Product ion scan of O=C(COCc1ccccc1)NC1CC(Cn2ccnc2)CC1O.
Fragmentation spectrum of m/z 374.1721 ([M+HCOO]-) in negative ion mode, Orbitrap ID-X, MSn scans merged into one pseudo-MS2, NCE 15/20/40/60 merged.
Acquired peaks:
```text
44.998:47,
58.030:11 <C2H4NO->,
67.030:100 <C3H3N2->,
91.055:9 <C7H7->,
168.067:12 <C8H10NO3->,
222.125:7 <C11H16N3O2->,
236.104:93 <C11H14N3O3->,
328.167:92 <C18H22N3O3->
```
